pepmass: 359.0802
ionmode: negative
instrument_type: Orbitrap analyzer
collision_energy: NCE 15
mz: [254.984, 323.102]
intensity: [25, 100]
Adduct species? [M+Cl]-
Candidate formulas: C18H16N2O4 (-0.6 ppm), C10H18ClFN6O3 (-1.5 ppm), C11H16N8O2S (-2.8 ppm), C11H13FN8O3 (+4.1 ppm), C18H19ClF2O (+4.8 ppm); 31 CHNOPSFCl formulas within 5 ppm
What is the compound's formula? C18H16N2O4
Q: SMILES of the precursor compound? c1ccc2c(c1)C(=O)N(CCN1C(=O)c3ccccc3C1O)C2O
